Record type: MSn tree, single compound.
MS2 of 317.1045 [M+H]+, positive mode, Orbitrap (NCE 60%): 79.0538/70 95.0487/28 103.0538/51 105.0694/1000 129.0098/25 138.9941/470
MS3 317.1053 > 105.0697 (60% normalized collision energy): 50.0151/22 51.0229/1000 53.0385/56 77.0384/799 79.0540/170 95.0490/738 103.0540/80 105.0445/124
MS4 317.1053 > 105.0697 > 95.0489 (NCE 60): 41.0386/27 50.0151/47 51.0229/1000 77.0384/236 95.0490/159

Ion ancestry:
C17H18ClN2O2+ -(C9H9ClN2O2)-> C8H9+
Candidate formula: C17H17ClN2O2. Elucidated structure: CC(NC(=O)CNC(=O)c1cccc(Cl)c1)c1ccccc1.
